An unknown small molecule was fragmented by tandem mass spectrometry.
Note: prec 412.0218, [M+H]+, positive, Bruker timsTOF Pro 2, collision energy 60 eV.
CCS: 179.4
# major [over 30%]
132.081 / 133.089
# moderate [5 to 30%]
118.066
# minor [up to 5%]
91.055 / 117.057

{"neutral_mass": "411.0140", "precursor_ion": "C17H19BrNO4S+", "fragments": "133.089 C9H11N+, 132.081 C9H10N+, 118.066 C8H8N+, 91.055 C7H7+", "diagnostic_ions": "91.055 = benzyl/tropylium", "formula": "C17H18BrNO4S", "rdbe": "9", "groups": "methoxy; aniline nitrogen; sulfonamide; benzene ring; aryl bromide", "smiles": "C1Cc2ccccc2N(S(=O)(=O)c2cc(OC)c(Br)cc2OC)C1"}
